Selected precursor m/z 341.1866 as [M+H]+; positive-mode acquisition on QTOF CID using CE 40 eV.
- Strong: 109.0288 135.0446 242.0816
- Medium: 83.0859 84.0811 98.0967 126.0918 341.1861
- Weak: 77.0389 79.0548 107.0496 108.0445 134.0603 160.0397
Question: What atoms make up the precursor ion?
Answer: C20H25N2O3+
Question: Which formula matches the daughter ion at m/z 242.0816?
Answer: C14H12NO3+
Question: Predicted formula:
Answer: C20H24N2O3
Question: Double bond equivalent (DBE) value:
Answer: 10
Question: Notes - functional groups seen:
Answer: amide, benzene ring, piperidine, furan
Question: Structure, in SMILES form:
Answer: Cc1cc(C(=O)N2CCCC(C)C2)ccc1NC(=O)c1occc1C
